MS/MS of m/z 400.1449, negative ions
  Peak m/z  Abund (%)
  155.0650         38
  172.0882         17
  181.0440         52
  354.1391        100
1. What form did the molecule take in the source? [M+HCOO]-
2. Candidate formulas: C18H21N5OS (0.0 ppm), C9H21F4N5O5 (-3.3 ppm), C18H18FN5O2 (+6.3 ppm), C12H23F2N5O3S (-6.4 ppm); 55 CHNOPSFCl formulas within 10 ppm
3. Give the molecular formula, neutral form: C18H21N5OS
4. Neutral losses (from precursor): CH2O2 (formic acid from the adduct) to 354.1391
5. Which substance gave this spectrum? 3-[1-(2-ethyl-1,3-thiazol-4-yl)ethyl]-1-(5-methyl-1-phenyl-1H-pyrazol-4-yl)urea
6. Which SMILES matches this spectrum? CCc1nc(C(C)NC(=O)Nc2cnn(-c3ccccc3)c2C)cs1
7. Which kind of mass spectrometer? Bruker timsTOF Pro 2
8. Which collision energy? 20 eV
9. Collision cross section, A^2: 207.8
